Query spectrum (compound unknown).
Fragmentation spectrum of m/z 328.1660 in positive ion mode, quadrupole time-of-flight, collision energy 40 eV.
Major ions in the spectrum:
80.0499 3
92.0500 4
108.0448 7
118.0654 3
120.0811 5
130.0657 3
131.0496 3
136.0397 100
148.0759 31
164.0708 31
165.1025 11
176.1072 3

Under [M+H]+, neutral M equals 328.1660 - 1.0073 = 327.1587 Da.
For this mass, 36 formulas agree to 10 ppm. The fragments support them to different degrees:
C18H21N3O3 +1.3 ppm, 100%
C15H22FN3O4 -2.2 ppm, 100%
C13H22ClN7O +3.9 ppm, 100%
Coverage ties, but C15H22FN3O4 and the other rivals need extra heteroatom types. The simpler C18H21N3O3 is right (+1.3 ppm; RDBE 10).
With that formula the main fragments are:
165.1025 C9H13N2O+, loss of C9H9NO2
164.0708 C9H10NO2+, loss of C9H12N2O
148.0759 C9H10NO+, loss of C9H12N2O2
136.0397 C7H6NO2+, loss of C11H16N2O
108.0448 C6H6NO+, loss of C12H16N2O2
These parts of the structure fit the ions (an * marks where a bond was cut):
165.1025 *NC1CCOC1c1cccnc1
164.0708 *C(=O)c1ccc(C)nc1OCC
148.0759 *C1CCOC1c1cccnc1
136.0397 *Oc1nc(C)ccc1C(*)=O
Result: 2-ethoxy-6-methyl-N-[(2R,3S)-2-(pyridin-3-yl)oxolan-3-yl]pyridine-3-carboxamide | C18H21N3O3 | c1cncc(C2OCCC2NC(=O)c2ccc(C)nc2OCC)c1
